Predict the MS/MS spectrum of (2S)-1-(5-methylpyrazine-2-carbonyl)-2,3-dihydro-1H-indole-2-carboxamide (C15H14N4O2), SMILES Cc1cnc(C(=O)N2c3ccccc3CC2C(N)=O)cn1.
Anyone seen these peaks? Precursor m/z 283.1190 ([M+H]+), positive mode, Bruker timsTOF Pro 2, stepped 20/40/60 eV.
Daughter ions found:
strong (>30%): 93.0459 [C5H5N2+] 238.0983 [C14H12N3O+]
medium (5-30%): 121.0409 [C6H5N2O+]
Collision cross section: 231.1
